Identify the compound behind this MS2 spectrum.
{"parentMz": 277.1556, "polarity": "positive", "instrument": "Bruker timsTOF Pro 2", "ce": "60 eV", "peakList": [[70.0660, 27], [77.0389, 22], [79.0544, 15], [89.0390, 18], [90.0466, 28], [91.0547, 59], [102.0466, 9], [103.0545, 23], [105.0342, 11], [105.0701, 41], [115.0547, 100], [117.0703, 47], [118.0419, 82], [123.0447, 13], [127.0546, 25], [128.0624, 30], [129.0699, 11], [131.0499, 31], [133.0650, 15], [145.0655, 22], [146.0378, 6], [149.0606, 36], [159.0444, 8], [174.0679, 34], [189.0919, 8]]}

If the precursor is [M+H]+, then M = 277.1556 - 1.0073 = 276.1483 Da.
Candidates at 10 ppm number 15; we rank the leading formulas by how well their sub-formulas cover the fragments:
C15H20N2O3 +3.4 ppm, 100%
C8H17FN8O2 +9.0 ppm, 92%
C13H17FN6 -5.6 ppm, 63%
C9H21N6O2P +7.1 ppm, 61%
C10H18F2N6O -9.7 ppm, 45%
Of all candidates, C15H20N2O3 explains the product ions best (+3.4 ppm, RDBE 7).
Assigned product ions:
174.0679 C11H10O2+, loss of C4H11N2O
149.0606 C9H9O2+, loss of C6H12N2O
131.0499 C9H7O+, loss of C6H14N2O2
128.0624 C10H8+, loss of C5H13N2O3
118.0419 C8H6O+, loss of C7H15N2O2
117.0703 C9H9+, loss of C6H12N2O3
115.0547 C9H7+, loss of C6H14N2O3
105.0701 C8H9+, loss of C7H12N2O3
91.0547 C7H7+, loss of C8H14N2O3; benzyl/tropylium
Formula C15H20N2O3 - structure CCNC(=O)N1CCCC1c1cccc2c1OCCO2.
Can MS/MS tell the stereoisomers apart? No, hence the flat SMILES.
